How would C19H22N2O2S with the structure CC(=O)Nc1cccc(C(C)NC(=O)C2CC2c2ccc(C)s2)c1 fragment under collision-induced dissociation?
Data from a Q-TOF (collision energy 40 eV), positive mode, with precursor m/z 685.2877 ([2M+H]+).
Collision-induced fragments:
Strong: m/z 162.092 [C10H12NO+]
Medium: m/z 120.082 [C8H10N+]	165.036 [C9H9OS+]
Weak: m/z 91.056	200.108	202.123
CCS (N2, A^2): 241.3
